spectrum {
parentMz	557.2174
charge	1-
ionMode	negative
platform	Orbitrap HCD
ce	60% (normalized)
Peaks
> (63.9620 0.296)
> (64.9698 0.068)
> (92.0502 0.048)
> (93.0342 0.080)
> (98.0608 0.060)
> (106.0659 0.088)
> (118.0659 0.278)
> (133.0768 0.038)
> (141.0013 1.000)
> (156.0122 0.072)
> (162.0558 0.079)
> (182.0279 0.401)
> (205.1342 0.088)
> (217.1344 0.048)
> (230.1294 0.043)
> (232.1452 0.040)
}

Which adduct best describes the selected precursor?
[M-H]-
Formulas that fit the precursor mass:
C25H35F5O8 (-1.0 ppm), C25H36ClFN4O7 (-1.8 ppm), C26H34N6O6S (-2.5 ppm); 251 CHNOPSFCl formulas within 5 ppm
Molecular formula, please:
C26H34N6O6S
Annotate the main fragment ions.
205.1342 C12H17N2O-; 182.0279 C8H8NO2S-; 162.0558 C9H8NO2-; 156.0122 C6H6NO2S-; 141.0013 C6H5O2S-; 118.0659 C8H8N-; 106.0659 C7H8N-; 63.9620 O2S-
Give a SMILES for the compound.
NC(N)=NCCCCC(=O)Nc1ccc(CC(NC(=O)C2CCCN2S(=O)(=O)c2ccccc2)C(=O)O)cc1
